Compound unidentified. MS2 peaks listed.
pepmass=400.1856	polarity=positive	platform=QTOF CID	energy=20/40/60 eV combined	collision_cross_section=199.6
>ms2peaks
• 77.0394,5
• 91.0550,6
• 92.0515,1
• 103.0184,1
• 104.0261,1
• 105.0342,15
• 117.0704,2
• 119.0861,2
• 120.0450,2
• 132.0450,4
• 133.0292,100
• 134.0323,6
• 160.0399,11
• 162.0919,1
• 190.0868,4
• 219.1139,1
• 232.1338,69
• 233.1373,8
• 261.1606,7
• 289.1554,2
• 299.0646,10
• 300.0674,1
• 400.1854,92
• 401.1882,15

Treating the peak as [M+H]+ leaves a neutral of 400.1856 - 1.0073 = 399.1783 Da.
Formula: C19H24F3N3O3, +3.4 ppm, RDBE 8 (one of 91 candidates at 10 ppm).
Fragments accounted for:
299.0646 C13H10F3N2O3+, loss of C6H15N
232.1338 C14H18NO2+, loss of C5H7F3N2O
Assign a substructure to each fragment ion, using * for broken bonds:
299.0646 *C(=O)c1cccc(C(=O)N2CC(=O)N(CC(F)(F)F)C2)c1
232.1338 *C(=O)c1cccc(C(=O)N(CCC)CCC)c1
Verdict: 3-[4-oxo-3-(2,2,2-trifluoroethyl)imidazolidine-1-carbonyl]-N,N-dipropylbenzamide, formula C19H24F3N3O3, SMILES CCCN(CCC)C(=O)c1cccc(C(=O)N2CC(=O)N(CC(F)(F)F)C2)c1.
